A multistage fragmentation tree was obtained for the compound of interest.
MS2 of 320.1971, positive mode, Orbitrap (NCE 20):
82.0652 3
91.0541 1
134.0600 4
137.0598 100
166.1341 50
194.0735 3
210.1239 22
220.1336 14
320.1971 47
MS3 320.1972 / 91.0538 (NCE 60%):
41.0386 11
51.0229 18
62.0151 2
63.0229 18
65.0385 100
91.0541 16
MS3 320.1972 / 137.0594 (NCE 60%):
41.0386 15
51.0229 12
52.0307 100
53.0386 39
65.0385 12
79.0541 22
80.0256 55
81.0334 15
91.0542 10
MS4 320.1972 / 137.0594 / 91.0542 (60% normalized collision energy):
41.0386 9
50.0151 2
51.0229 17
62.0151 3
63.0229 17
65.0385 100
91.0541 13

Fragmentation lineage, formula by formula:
C17H26N3O3+, minus C10H19N3O3 gives C7H7+
C17H26N3O3+, minus C9H17N3O gives C8H9O2+, minus CH2O2 gives C7H7+
ADDUCT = [M+H]+
FORMULA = C17H25N3O3
SMILES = CCCc1occc1C(=O)N1CCC(N2CCCNC2=O)CC1
